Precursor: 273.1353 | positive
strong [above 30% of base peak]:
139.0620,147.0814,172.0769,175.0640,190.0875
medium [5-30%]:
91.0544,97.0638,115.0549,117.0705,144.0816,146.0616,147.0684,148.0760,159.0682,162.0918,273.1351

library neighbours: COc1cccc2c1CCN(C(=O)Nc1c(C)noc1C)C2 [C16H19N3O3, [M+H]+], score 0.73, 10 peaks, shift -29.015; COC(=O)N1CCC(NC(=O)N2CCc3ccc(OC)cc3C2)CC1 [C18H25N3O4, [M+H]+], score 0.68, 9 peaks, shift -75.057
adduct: [M+H]+
candidate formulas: C8H22Cl2N6 (-1.0 ppm), C11H17FN4O3 (-1.6 ppm), C14H16N4O2 (+2.6 ppm), C14H24OS2 (+4.3 ppm), C13H20O6 (+7.5 ppm); 20 CHNOPSFCl formulas within 10 ppm
formula: C14H16N4O2
fragments: 190.0875 C11H12NO2+; 172.0769 C11H10NO+; 147.0814 C10H11O+; 147.0684 C7H7N4+; 146.0616 C9H8NO+; 144.0816 C10H10N+; 139.0620 C5H7N4O+; 91.0544 C7H7+
groups: amide, methoxy, benzene ring
smiles: COc1cccc2c1CCN(C(=O)c1cnnn1C)C2
instrument: Bruker timsTOF Pro 2
collision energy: 40 eV
ccs: 166.3
